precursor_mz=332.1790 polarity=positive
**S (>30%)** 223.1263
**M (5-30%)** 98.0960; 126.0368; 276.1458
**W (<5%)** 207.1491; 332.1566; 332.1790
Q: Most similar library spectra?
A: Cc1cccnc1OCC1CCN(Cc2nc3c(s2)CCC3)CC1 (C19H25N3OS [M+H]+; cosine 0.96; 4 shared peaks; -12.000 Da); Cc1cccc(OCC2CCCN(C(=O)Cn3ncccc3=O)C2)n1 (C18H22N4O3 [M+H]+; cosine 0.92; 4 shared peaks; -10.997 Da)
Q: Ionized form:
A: [M+H]+
Q: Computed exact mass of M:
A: 331.1718
Q: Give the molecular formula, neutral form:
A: C18H25N3OS
Q: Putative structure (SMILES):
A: Cc1cc(OCC2CCCN(Cc3sc(C)nc3C)C2)ccn1
Q: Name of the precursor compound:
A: 4-({1-[(2,4-dimethyl-1,3-thiazol-5-yl)methyl]piperidin-3-yl}methoxy)-2-methylpyridine
Q: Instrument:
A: Orbitrap ID-X
Q: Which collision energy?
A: 20% (normalized)
